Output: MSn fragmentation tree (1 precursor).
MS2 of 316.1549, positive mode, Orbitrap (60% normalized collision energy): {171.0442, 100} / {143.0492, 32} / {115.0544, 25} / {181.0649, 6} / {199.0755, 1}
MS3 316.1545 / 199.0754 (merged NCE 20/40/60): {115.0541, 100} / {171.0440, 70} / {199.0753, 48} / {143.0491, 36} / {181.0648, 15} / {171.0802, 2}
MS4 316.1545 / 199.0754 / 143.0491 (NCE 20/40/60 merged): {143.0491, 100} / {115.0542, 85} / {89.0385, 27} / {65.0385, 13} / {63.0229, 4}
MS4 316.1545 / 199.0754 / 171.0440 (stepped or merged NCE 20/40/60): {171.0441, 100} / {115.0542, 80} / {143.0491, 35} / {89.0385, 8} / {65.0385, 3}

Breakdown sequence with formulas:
C18H22NO4+, minus C5H11NO2 gives C13H11O2+, minus C3H4O gives C10H7O+
C18H22NO4+, minus C5H11NO2 gives C13H11O2+, minus C2H4 gives C11H7O2+
What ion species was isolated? [M+H]+. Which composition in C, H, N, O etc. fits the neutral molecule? C18H21NO4. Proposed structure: CCOc1ccc2ccccc2c1C(=O)N1CC(O)CC(O)C1. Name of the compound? (3R,5S)-1-(2-ethoxynaphthalene-1-carbonyl)piperidine-3,5-diol.
